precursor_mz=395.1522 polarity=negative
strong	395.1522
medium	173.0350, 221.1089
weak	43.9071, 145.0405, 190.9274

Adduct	[M-H]-
Candidate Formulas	C21H21FN4O3 (-0.7 ppm), C15H29ClN4O4S (-0.8 ppm), C15H22FN8O2P (+1.9 ppm), C16H30ClFN4S2 (+2.6 ppm); 61 CHNOPSFCl formulas within 5 ppm
Formula	C21H21FN4O3
Precursor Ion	C21H20FN4O3-
Fragments	173.0350 C9H5N2O2-
Smiles	O=C(Nc1cccc(F)c1)C1CCN(C(=O)Cn2c(=O)[nH]c3ccccc32)CC1
Instrument	Orbitrap ID-X
Collision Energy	NCE 20
